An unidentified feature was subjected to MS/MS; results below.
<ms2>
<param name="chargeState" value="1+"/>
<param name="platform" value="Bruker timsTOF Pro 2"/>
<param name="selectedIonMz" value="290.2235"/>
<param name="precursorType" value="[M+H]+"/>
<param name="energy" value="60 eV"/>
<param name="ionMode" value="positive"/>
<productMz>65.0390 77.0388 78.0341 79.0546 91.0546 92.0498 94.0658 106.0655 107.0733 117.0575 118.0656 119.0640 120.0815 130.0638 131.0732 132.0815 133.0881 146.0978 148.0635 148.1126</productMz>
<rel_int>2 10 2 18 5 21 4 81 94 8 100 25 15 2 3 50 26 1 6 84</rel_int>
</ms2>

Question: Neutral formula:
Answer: C17H27N3O
Question: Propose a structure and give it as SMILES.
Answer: CCC1(C)CN(C(=O)NC(c2ncccc2C)C(C)C)C1
